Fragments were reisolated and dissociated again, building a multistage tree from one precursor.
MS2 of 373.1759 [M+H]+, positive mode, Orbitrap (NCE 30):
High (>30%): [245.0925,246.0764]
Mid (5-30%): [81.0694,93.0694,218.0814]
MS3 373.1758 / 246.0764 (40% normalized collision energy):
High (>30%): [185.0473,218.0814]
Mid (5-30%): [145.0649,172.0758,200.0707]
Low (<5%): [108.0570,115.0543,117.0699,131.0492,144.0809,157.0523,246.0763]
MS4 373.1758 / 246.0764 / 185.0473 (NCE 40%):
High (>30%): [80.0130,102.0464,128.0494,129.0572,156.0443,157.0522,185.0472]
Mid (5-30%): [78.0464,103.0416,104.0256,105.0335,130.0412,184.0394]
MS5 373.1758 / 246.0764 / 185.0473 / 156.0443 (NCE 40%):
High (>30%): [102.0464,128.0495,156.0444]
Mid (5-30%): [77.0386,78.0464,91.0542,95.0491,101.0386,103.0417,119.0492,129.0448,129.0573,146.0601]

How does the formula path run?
C20H25N2O5+, minus C7H13NO gives C13H12NO4+, minus C2H5O2 gives C11H7NO2+, minus CHO gives C10H6NO+
Top-ranked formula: C20H24N2O5
Connectivity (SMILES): COc1cccc(Oc2ccc(C(=O)NC3(CCO)CCOCC3)nc2)c1
